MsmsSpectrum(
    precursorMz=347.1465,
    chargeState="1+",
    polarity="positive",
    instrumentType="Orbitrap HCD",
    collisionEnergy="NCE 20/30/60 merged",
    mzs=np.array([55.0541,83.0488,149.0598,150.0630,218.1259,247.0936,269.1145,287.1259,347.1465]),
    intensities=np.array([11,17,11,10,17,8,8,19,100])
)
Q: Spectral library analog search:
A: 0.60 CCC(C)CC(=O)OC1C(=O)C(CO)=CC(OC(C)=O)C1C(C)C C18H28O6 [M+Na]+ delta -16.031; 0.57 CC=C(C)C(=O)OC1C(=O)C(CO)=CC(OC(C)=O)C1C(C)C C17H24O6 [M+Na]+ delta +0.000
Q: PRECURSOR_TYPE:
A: [M+Na]+
Q: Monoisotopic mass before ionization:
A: 324.1573
Q: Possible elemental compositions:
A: C17H24O6 (0.0 ppm), C14H25FO7 (-3.6 ppm), C14H16N10 (+4.1 ppm); 19 CHNOPSFCl formulas within 5 ppm
Q: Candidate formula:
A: C17H24O6
Q: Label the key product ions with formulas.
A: 287.1259 C15H20NaO4+, 269.1145 C15H18NaO3+, 247.0936 C12H16NaO4+, 149.0598 C9H9O2+, 83.0488 C5H7O+, 55.0541 C4H7+
Q: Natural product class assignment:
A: Terpenoids; Sesquiterpenoids; Germacrane sesquiterpenoids
Q: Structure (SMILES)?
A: CC=C(C)C(=O)OC1C=C(CO)C(=O)C(OC(C)=O)C1C(C)C
Q: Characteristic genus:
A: Sphaeranthus
